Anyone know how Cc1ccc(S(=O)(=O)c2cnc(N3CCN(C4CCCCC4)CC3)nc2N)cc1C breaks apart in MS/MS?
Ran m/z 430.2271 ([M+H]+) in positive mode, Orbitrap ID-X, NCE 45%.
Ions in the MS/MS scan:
[55.0539, 4] "C4H7+"
[70.0646, 2] "C4H8N+"
[83.0849, 3] "C6H11+"
[126.1272, 4] "C8H16N+"
[279.0913, 3] "C12H15N4O2S+"
[305.1069, 100] "C14H17N4O2S+"
[331.1226, 8] "C16H19N4O2S+"
[333.1384, 7] "C16H21N4O2S+"
[348.1490, 12] "C16H22N5O2S+"
